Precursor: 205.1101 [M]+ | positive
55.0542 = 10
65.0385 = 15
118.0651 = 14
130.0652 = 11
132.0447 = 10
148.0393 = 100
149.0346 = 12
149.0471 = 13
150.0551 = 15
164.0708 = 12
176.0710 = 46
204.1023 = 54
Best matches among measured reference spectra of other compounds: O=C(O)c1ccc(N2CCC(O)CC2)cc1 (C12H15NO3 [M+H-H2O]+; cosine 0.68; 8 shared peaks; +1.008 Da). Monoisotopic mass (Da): 205.1103. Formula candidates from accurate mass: C5H15N7S (-1.5 ppm), C12H15NO2 (+1.8 ppm), C9H16FNO3 (-3.8 ppm). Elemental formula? C12H15NO2. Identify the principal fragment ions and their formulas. 204.1023 C12H14NO2+, 176.0710 C10H10NO2+, 164.0708 C9H10NO2+, 150.0551 C8H8NO2+, 149.0471 C8H7NO2+, 148.0393 C8H6NO2+, 118.0651 C8H8N+, 65.0385 C5H5+. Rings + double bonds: 6. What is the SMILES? O=C(O)c1ccc(N2CCCCC2)cc1. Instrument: Orbitrap ID-X. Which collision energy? NCE 60.
